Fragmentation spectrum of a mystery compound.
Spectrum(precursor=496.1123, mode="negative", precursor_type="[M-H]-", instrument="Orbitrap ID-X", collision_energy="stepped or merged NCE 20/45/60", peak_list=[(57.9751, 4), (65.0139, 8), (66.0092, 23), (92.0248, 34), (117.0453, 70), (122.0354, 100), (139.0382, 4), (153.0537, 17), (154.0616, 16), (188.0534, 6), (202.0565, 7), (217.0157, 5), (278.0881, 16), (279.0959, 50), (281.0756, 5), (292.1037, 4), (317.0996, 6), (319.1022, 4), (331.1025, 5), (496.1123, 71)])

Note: [M-H]- assumed; M = 496.1123 + 1.0073 = 497.1196 Da.
formula_candidates=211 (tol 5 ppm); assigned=C23H23N5O4S2; error=+0.9 ppm; rdbe=15
What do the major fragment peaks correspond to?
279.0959 C17H15N2S-, loss of C6H7N3O4S
154.0616 C6H8N3O2-, loss of C17H14N2O2S2
122.0354 C5H4N3O-, loss of C18H18N2O3S2
92.0248 C4H2N3-, loss of C19H20N2O4S2
Annotated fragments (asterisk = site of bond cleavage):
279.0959 *c1ccc(Nc2nc(-c3ccc(CC)cc3)cs2)cc1
154.0616 *Nc1cc(OC)nc(OC)n1
Everything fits CCc1ccc(-c2csc(Nc3ccc(S(=O)(=O)Nc4cc(OC)nc(OC)n4)cc3)n2)cc1, a C23H23N5O4S2 molecule.
